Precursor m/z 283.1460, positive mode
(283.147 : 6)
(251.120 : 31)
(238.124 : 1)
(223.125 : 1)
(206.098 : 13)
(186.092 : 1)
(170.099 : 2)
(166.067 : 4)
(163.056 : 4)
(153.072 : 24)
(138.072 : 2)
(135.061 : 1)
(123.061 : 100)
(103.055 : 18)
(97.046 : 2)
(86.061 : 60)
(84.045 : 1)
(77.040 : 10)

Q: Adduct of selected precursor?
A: [M+H]+
Q: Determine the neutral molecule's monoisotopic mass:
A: 282.1380
Q: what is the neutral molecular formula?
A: C14H19FN2O3
Q: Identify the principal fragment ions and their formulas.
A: 251.120 C13H16FN2O2+; 206.098 C12H13FNO+; 153.072 C9H10FO+; 123.061 C8H8F+; 86.061 C4H8NO+
Q: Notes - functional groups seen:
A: amide, methoxy, secondary amine, benzene ring, morpholine, aryl fluoride
Q: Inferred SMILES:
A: COCc1cc(CNC(=O)C2COCCN2)ccc1F
Q: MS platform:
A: Bruker timsTOF Pro 2
Q: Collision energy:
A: 20/40/60 eV combined
Q: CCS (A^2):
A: 159.0
